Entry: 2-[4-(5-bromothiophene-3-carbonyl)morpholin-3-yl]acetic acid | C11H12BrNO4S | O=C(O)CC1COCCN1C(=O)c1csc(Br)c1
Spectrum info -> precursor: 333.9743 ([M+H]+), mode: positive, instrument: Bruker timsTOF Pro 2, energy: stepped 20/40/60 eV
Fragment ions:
188.9006	999	C5H2BrOS+
273.9534	185	C9H9BrNO2S+
81.9877	161	C4H2S+
86.0606	108	C4H8NO+
315.9636	104	C11H11BrNO3S+
160.9058	76	C4H2BrS+
Collision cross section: 162.4
